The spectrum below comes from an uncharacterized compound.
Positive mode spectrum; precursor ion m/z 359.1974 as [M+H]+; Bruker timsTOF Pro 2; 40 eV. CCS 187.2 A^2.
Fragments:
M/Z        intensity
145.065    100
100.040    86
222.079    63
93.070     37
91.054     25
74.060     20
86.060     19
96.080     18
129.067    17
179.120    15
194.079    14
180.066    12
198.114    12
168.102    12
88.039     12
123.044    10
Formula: C20H26N2O4
Smiles: C1COCCC12CCN(C(=O)NCc1c(C)oc3ccccc13)CCO2
